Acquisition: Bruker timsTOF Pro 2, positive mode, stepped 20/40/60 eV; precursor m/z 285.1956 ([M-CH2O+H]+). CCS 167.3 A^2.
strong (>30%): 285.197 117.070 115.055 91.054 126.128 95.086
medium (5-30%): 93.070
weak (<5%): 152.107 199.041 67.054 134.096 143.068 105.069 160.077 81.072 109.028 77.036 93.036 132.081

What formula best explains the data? C19H26N2O2
What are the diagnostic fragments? 91.054 = benzyl/tropylium
DBE: 8
Elucidated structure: Cc1ccc(CC2CCCN(C(=O)C3CCC(=O)NC3)C2)cc1
